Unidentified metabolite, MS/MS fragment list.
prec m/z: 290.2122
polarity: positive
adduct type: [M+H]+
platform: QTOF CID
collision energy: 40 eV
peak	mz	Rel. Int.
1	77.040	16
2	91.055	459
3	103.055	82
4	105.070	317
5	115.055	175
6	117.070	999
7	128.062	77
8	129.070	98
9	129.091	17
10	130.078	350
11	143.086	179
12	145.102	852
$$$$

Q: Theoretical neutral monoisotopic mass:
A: 289.2042
Q: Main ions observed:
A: 145.102 C11H13+, 117.070 C9H9+, 91.055 C7H7+
Q: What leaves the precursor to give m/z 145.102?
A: C7H15NO2
Q: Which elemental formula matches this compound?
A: C18H27NO2
Q: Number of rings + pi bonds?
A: 6
Q: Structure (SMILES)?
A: CC1(c2ccccc2)CC(NCC2(CO)CCOCC2)C1
